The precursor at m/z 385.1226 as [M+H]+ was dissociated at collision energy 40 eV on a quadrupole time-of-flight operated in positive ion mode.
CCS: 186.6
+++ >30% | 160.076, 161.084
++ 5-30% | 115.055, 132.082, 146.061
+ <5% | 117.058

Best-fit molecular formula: C20H20N2O4S
Candidate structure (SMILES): CC(=O)N1CCc2ccc(S(=O)(=O)Nc3ccc4oc(C)c(C)c4c3)cc21
